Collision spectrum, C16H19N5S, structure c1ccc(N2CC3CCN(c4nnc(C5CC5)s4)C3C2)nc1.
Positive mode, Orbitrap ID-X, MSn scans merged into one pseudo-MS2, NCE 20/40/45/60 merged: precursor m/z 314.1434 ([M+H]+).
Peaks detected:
<peaks>
67.0540:41 C5H7+
68.0492:21 C4H6N+
79.0540:51 C6H7+
80.0492:26 C5H6N+
94.0649:37 C6H8N+
95.0602:63 C5H7N2+
96.0442:40
107.0602:80 C6H7N2+
125.0166:93 C5H5N2S+
142.0433:23 C5H8N3S+
145.0758:81 C9H9N2+
147.0916:30 C9H11N2+
154.0431:47 C6H8N3S+
173.1074:411 C11H13N2+
220.0904:263 C11H14N3S+
314.1433:999 C16H20N5S+
</peaks>
